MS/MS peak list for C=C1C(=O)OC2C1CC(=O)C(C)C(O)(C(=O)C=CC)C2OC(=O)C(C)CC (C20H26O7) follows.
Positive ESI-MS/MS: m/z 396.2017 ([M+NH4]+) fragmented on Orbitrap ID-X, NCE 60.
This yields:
               peak                 m/e  Relative intensity               label
-------------------------------------------------------------------------------
                  1             41.0385                  21               C3H5+
                  2             53.0020                  26               C3HO+
                  3             57.0697                 999               C4H9+
                  4             69.0332                 213              C4H5O+
